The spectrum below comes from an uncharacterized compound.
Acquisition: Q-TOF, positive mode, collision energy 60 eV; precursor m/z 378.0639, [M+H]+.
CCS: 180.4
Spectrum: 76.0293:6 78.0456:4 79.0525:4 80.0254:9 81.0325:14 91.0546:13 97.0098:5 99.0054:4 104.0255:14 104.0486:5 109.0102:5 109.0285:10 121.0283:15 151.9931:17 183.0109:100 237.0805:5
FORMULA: C17H15NO7S
SMILES: CS(=O)(=O)c1ccccc1C(=O)Nc1cc2c(cc1C(=O)O)OCCO2
